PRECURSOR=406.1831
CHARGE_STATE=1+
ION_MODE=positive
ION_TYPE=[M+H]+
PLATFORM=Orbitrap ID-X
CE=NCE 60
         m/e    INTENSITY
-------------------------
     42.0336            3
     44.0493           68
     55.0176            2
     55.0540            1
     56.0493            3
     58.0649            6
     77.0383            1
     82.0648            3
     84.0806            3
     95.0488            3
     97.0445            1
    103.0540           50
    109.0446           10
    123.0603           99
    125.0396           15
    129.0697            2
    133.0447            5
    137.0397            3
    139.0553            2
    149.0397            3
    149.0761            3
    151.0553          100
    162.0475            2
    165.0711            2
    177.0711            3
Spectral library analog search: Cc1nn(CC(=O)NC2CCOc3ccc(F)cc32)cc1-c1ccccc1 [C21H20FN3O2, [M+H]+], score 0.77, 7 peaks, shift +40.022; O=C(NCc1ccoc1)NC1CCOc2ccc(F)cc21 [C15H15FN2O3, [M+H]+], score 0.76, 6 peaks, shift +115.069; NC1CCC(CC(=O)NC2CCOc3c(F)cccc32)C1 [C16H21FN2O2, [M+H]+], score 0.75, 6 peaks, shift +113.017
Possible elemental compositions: C13H28FN3O10 (-0.1 ppm), C16H29FN5O2PS (-1.3 ppm), C22H25F2NO4 (+1.6 ppm), C23H21F2N5 (-1.7 ppm); 55 CHNOPSFCl formulas within 5 ppm
Formula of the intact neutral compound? C22H25F2NO4
Assigned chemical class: 1-benzopyrans
Which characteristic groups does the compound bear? alcohol; secondary amine; benzene ring; aryl fluoride
Any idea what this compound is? Levonebivolol
Proposed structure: OC(CNCC(O)C1CCc2cc(F)ccc2O1)C1CCc2cc(F)ccc2O1
